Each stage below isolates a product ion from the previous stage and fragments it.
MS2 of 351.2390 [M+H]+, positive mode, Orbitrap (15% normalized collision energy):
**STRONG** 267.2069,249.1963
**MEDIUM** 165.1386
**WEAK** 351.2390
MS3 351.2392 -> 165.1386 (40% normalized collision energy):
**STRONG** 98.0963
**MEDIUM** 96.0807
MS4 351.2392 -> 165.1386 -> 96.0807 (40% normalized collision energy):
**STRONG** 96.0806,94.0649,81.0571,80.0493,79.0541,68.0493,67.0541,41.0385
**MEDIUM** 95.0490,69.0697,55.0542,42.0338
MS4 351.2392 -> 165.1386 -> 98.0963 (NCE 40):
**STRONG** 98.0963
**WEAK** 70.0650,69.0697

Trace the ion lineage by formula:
C18H31N4O3+ -(C8H14N2O3)-> C10H17N2+ -(C4H7N)-> C6H10N+
C18H31N4O3+ -(C8H14N2O3)-> C10H17N2+ -(C4H5N)-> C6H12N+
1. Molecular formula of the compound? C18H30N4O3
2. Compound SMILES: Cc1noc(C2CC(O)CN2CC2CCN(C(=O)CC(C)C)CC2)n1
